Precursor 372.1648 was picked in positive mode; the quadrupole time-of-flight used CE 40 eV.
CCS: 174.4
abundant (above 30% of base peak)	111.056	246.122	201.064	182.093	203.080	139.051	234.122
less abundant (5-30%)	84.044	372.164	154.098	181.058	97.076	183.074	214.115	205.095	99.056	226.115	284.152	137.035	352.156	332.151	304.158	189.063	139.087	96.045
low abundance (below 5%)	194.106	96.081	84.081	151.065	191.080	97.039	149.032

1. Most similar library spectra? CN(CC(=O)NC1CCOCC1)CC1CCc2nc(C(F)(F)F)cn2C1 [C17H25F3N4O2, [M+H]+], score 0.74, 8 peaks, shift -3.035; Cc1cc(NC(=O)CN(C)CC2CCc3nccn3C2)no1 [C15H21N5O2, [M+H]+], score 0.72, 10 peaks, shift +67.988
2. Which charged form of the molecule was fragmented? [M+H]+
3. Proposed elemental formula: C16H20F3N5O2
4. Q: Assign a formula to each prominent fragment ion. 246.122 C11H15F3N3+, 203.080 C9H10F3N2+, 201.064 C9H8F3N2+, 182.093 C8H12N3O2+, 111.056 C5H7N2O+
5. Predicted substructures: amide, tertiary amine, imidazole, trifluoromethyl
6. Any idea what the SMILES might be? C(C1CCc2nc(C(F)(F)F)cn2C1)N(C)CC(=O)Nc1cc(C)on1
